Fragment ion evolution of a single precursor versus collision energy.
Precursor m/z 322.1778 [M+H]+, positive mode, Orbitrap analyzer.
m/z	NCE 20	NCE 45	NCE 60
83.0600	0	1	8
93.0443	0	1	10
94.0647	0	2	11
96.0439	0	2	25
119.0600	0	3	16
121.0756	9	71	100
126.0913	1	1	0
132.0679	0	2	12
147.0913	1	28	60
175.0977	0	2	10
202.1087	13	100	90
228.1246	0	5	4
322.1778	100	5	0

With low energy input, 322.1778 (C17H20N7+) is the prominent product ion; with high energy input, 121.0756 (C7H9N2+) is.
{"fragments": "202.1087 C10H12N5+; 147.0913 C9H11N2+; 132.0679 C8H8N2+; 121.0756 C7H9N2+; 119.0600 C7H7N2+", "formula": "C17H19N7", "smiles": "Cc1cnn(-c2cc(N3CCN(c4ccccn4)CC3)ncn2)c1"}
